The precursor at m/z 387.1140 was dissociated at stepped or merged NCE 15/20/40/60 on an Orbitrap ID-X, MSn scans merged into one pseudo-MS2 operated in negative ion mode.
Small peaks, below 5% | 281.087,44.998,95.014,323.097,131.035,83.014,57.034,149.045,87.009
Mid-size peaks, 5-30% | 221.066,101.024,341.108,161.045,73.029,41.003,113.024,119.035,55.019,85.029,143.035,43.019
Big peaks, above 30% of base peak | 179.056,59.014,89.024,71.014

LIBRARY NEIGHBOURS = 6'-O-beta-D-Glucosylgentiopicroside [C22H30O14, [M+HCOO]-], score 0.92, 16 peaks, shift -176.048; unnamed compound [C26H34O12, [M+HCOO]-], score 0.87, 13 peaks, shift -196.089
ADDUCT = [M+HCOO]-
FORMULA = C12H22O11
FRAGMENTS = 341.108 C12H21O11-, 221.066 C8H13O7-, 179.056 C6H11O6-, 161.045 C6H9O5-, 101.024 C4H5O3-, 89.024 C3H5O3-, 71.014 C3H3O2-, 59.014 C2H3O2-
